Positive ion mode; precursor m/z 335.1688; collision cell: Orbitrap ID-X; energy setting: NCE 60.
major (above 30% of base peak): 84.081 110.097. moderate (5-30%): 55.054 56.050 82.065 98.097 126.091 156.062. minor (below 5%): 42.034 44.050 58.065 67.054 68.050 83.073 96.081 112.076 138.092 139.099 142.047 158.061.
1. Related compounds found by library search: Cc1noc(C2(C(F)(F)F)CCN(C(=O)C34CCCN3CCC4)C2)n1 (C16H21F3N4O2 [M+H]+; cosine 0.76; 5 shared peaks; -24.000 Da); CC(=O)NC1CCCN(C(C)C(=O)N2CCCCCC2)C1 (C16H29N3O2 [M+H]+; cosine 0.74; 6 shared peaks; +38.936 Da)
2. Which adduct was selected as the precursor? [M+H]+
3. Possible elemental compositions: C17H20F2N4O (+3.0 ppm), C15H26O8 (-3.7 ppm), C19H26O3S (+3.8 ppm); 19 CHNOPSFCl formulas within 5 ppm
4. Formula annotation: C17H20F2N4O
5. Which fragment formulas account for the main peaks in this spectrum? 110.097 C7H12N+, 84.081 C5H10N+, 56.050 C3H6N+
6. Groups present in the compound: amide, tertiary amine, benzene ring, piperidine, pyrazole, aryl fluoride
7. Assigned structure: CC(C(=O)Nc1ccc(F)c(F)c1)N1CCCC(n2cccn2)C1
